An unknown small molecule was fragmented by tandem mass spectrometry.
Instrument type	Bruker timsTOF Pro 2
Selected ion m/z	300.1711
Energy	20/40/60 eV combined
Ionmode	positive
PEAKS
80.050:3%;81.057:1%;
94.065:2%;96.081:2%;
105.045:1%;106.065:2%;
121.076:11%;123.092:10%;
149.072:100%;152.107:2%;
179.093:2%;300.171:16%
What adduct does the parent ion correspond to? [M+H]+
Monoisotopic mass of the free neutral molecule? 299.1634
Determine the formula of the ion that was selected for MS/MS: C17H22N3O2+
Product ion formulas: 149.072 C8H9N2O+; 123.092 C7H11N2+; 121.076 C7H9N2+
m/z 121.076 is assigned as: C7H9N2+
Which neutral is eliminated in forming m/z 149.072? C9H13NO
Formula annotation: C17H21N3O2
How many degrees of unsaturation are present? 9
Which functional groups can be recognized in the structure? alcohol, urea, benzene ring, pyridine
SMILES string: Cc1ccc(NC(=O)NC(CO)Cc2ccccc2)c(C)n1
